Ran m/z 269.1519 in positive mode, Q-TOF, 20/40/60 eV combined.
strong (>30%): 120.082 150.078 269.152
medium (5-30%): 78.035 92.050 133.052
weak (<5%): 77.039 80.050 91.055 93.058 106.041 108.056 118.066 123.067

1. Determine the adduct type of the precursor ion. [M+H]+
2. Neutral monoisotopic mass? 268.1436
3. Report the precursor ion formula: C14H17N6+
4. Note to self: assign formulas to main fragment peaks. 150.078 C6H8N5+; 133.052 C6H5N4+; 120.082 C8H10N+; 92.050 C6H6N+; 78.035 C5H4N+
5. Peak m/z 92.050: C6H6N+
6. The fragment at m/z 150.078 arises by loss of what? C8H9N
7. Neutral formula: C14H16N6
8. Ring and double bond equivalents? 10
9. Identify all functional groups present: aniline nitrogen; pyridine; imidazole; pyrimidine
10. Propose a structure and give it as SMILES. C(CC)(Nc1ncnc2c1ncn2C)c1ccccn1
11. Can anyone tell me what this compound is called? 9-methyl-N-[(1S)-1-(pyridin-2-yl)propyl]-9H-purin-6-amine
